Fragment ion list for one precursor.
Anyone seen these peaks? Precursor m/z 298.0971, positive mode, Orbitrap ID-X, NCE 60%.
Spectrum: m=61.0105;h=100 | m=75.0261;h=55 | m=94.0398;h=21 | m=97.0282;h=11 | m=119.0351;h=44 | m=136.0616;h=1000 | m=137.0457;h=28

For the [M+H]+ case the neutral comes to 298.0971 - 1.0073 = 297.0898 Da.
5 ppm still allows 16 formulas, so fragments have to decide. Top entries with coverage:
C9H9F2N9O 0.0 ppm, 87%
C11H15N5O3S +0.9 ppm, 100%
C9H17F2N5S2 +1.6 ppm, 16%
C11H13ClFN7 -2.3 ppm, 88%
C12H8FN9 +3.9 ppm, 85%
m/z 61.0105 fits C2H5S+ from C11H15N5O3S but has no sub-formula in C11H13ClFN7.
The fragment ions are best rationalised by C11H15N5O3S (delta +0.9 ppm, RDBE 7).
Peak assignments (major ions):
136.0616 C5H6N5+, loss of C6H10O3S; protonated adenine
119.0351 C5H3N4+, loss of C6H13NO3S
75.0261 C3H7S+, loss of C8H9N5O3
61.0105 C2H5S+, loss of C9H11N5O3
For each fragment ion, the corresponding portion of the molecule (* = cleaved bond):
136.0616 *n1cnc2c(N)ncnc21
119.0351 *c1ncnc2c1ncn2*
75.0261 *C(*)CSC
Natural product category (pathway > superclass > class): Carbohydrates; Nucleosides; Purine nucleos(t)ides
Compound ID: 2-(6-aminopurin-9-yl)-5-(methylsulfanylmethyl)oxolane-3,4-diol; molecular formula C11H15N5O3S; SMILES CSCC1OC(n2cnc3c(N)ncnc32)C(O)C1O
